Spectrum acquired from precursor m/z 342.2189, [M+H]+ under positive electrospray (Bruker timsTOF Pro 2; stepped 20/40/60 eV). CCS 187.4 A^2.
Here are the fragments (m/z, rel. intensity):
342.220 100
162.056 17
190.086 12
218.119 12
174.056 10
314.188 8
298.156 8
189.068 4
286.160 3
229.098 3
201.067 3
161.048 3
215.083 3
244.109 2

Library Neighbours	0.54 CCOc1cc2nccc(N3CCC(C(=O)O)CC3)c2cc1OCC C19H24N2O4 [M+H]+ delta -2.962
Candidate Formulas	C20H27N3O2 (+3.8 ppm), C15H33FNO4P (-4.4 ppm), C12H31N5O4S (+5.7 ppm); 27 CHNOPSFCl formulas within 10 ppm
Formula	C20H27N3O2
Fragments	314.188 C18H24N3O2+; 218.119 C13H16NO2+; 190.086 C11H12NO2+
Neutral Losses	C2H4 (ethylene) to 314.188
Rdbe	9
Groups	tertiary amine, benzene ring, pyridine, pyrrolidine
Smiles	C12CN(C)CC1CN(c1ccnc3cc(OCC)c(OCC)cc13)C2
Name	4-[(3aR,6aS)-5-methyl-octahydropyrrolo[3,4-c]pyrrol-2-yl]-6,7-diethoxyquinoline
